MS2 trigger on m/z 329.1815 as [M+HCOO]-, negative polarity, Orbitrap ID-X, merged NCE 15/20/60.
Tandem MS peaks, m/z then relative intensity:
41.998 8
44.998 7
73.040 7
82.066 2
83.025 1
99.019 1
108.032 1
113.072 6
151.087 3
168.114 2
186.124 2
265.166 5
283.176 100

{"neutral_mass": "284.1848", "precursor_ion": "C14H25N4O5-", "fragments": "283.176 C13H23N4O3-, 73.040 C2H5N2O-, 41.998 CNO-", "diagnostic_ions": "41.998 = cyanate", "formula": "C13H24N4O3", "class": "Amino acids, peptides, and analogues", "name": "Melanostatin", "smiles": "CC(C)CC(NC(=O)C1CCCN1)C(=O)NCC(N)=O", "reported_from": "Streptomyces clavifer"}
